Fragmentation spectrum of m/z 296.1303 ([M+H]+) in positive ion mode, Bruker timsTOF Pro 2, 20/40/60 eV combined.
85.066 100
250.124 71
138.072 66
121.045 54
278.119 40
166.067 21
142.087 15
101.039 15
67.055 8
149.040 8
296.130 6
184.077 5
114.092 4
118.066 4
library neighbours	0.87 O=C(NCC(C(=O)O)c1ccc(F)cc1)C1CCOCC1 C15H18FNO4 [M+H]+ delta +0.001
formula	C15H18FNO4
fragments	278.119 C15H17FNO3+, 250.124 C14H17FNO2+, 166.067 C9H9FNO+, 142.087 C7H12NO2+, 138.072 C8H9FN+, 121.045 C8H6F+, 85.066 C5H9O+, 67.055 C5H7+
smiles	O=C(NCC(C(=O)O)c1ccc(F)cc1)C1CCCCO1
